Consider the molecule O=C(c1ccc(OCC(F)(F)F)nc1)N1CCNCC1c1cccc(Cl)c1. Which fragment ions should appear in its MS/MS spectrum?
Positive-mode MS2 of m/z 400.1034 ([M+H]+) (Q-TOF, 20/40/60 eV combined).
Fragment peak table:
93.021 12
95.013 2
101.020 2
136.037 6
176.033 15 C7H5F3NO+
204.028 99 C8H5F3NO2+
247.070 100
383.078 9 C18H15ClF3N2O2+
400.104 31 C18H18ClF3N3O2+
Ion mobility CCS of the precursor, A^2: 200.1
